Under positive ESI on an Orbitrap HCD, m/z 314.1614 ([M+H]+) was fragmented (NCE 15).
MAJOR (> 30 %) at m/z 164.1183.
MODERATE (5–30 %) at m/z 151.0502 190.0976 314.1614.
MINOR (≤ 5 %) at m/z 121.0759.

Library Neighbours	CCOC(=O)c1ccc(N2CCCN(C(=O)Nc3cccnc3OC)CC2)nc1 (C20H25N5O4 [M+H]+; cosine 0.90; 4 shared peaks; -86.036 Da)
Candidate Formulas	C16H19N5O2 (+0.8 ppm), C11H22F3N5S (-2.2 ppm), C10H25Cl2N7 (-2.3 ppm), C13H23ClF3N3 (+2.8 ppm), C14H24N3O3P (-4.5 ppm); 12 CHNOPSFCl formulas within 5 ppm
Formula	C16H19N5O2
Groups	methoxy, urea, pyridine, piperazine
Smiles	COc1ncccc1NC(=O)N1CCN(c2ccccn2)CC1
